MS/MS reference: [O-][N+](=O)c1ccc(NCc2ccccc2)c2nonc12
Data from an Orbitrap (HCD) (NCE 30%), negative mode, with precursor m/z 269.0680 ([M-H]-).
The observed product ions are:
# m/z | abundance (%) | Ion
41.998 | 6 | 
45.993 | 31 | NO2-
65.014 | 6 | 
77.014 | 3 | 
105.022 | 8 | 
116.025 | 100 | C6H2N3-
118.041 | 7 | C6H4N3-
128.051 | 4 | 
148.015 | 57 | C6H2N3O2-
167.061 | 9 | 
178.013 | 13 | C6H2N4O3-
182.061 | 4 | 
192.056 | 7 | 
205.064 | 4 | C13H7N3-
206.072 | 10 | C13H8N3-
222.067 | 16 | C13H8N3O-
